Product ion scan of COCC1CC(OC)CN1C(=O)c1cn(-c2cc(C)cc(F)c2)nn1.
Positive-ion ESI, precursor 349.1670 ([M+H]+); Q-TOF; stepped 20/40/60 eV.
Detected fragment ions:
big peaks, above 30% of base peak: 136.0559 176.0510 178.0669 306.1378 | mid-size peaks, 5-30%: 82.0651 [C5H8N+] 109.0448 [C7H6F+] 114.0916 [C6H12NO+] 135.0481 137.0636 146.1180 [C7H16NO2+] 148.0560 162.0716 165.0587 190.0711 317.1408 [C16H18FN4O2+] 349.1673 [C17H22FN4O3+]
CCS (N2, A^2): 185.4
